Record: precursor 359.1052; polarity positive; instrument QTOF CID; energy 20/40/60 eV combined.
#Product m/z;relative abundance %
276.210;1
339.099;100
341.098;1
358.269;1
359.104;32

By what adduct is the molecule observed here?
[M+Na]+
Which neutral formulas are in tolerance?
C16H18ClFN4O (+2.0 ppm), C12H20N2O9 (-2.7 ppm), C9H17FN8O3S (+9.4 ppm); 76 CHNOPSFCl formulas within 10 ppm
Molecular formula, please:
C16H18ClFN4O
Translate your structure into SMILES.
CCn1cc(C(=O)N2CCC(F)(c3cccc(Cl)c3)CC2)nn1
